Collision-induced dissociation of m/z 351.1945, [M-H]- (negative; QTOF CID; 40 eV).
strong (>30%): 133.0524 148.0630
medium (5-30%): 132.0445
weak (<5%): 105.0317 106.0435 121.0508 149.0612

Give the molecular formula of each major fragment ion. 148.0630 C6H6N5-, 133.0524 C6H5N4-, 121.0508 C5H5N4-. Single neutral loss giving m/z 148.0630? C13H17NO. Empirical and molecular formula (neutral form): C19H24N6O. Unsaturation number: 11. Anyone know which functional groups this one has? alcohol, tertiary amine, aniline nitrogen, benzene ring, piperidine. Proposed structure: Cc1nnc2ccc(NCc3ccccc3CN3CCC(O)CC3)nn12.
